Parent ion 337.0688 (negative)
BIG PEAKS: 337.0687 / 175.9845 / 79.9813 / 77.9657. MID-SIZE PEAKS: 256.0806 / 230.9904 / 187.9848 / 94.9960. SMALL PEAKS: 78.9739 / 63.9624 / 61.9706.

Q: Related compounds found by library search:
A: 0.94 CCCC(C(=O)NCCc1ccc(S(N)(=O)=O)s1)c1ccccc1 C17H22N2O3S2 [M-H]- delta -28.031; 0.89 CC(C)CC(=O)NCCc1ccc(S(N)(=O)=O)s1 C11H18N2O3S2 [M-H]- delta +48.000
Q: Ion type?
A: [M-H]-
Q: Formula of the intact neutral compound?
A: C15H18N2O3S2
Q: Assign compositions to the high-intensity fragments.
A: 256.0806 C15H14NOS-, 187.9848 C6H6NO2S2-, 175.9845 C5H6NO2S2-, 79.9813 H2NO2S-, 77.9657 NO2S-
Q: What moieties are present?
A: amide; sulfonamide; benzene ring; thiophene
Q: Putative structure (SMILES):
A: Cc1ccc(CC(=O)NCCc2ccc(S(N)(=O)=O)s2)cc1
Q: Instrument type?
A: Bruker timsTOF Pro 2
Q: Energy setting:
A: 20/40/60 eV combined
Q: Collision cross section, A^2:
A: 173.1
